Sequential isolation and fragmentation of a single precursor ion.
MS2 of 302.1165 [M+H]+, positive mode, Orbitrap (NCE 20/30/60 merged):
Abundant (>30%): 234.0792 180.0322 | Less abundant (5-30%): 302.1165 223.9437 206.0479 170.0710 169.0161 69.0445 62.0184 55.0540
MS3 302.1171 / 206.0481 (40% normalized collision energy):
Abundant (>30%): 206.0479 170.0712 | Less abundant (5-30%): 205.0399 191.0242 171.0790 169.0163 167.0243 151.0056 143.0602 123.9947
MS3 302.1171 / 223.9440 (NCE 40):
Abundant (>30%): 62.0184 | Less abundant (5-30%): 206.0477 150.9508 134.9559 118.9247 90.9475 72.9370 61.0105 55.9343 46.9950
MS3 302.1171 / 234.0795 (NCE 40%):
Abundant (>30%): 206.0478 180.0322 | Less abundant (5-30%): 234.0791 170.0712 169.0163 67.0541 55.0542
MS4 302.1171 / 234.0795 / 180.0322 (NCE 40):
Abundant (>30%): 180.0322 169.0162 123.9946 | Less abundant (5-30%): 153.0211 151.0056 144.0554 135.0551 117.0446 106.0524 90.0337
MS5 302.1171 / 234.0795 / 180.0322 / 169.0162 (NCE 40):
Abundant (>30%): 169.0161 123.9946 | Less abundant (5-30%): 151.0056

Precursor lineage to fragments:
C15H17ClN5+, minus C5H8N2 gives C10H9ClN3+
C15H17ClN5+, minus C3H4N2 gives C12H13ClN3+, minus C4H6 gives C8H7ClN3+
FORMULA: C15H16ClN5
SMILES: Cc1nc(N2CCC(n3ccnc3)CC2)c(Cl)cc1C#N
